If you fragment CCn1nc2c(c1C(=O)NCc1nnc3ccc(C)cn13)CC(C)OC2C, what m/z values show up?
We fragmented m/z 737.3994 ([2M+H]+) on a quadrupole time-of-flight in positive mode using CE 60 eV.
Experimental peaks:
146.0717	999
207.1123	638
369.2024	229
163.0867	140
189.1017	123
134.0730	100
261.1390	96
147.0704	56
CCS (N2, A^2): 271.4
